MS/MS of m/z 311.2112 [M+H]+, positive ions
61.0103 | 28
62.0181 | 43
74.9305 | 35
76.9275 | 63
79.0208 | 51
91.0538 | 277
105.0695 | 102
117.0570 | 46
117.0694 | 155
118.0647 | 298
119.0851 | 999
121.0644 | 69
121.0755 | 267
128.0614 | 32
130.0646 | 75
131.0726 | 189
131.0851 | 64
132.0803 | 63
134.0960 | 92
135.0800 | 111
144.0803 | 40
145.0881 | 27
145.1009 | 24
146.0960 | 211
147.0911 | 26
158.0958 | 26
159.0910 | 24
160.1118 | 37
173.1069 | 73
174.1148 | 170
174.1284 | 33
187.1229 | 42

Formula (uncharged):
C20H26N2O
Write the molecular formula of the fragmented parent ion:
C20H27N2O+
Are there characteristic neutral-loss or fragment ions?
91.0538 = benzyl/tropylium
Total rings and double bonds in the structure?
9
Structure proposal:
Cc1ccc(C(O)CN2CCN(c3ccccc3C)CC2)cc1
Structure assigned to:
1-(4-METHYLPHENYL)-2-[4-(2-METHYLPHENYL)PIPERAZIN-1-YL]ETHAN-1-OL
Instrument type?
Orbitrap ID-X
Energy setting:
NCE 60
